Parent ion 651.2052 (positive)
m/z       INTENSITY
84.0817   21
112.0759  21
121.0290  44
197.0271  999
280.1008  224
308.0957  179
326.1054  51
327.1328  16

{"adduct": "[2M+H]+", "neutral_mass": "325.0984", "formula": "C15H19NO5S", "fragments": "308.0957 C15H18NO4S+, 280.1008 C14H18NO3S+, 197.0271 C9H9O3S+", "diagnostic_ions": "84.0817 = tetrahydropyridinium (piperidine type)", "smiles": "CCS(=O)(=O)c1ccc(C(=O)N2CCCC(C(=O)O)C2)cc1", "instrument": "Bruker timsTOF Pro 2", "collision_energy": "60 eV", "ccs": "237.4"}
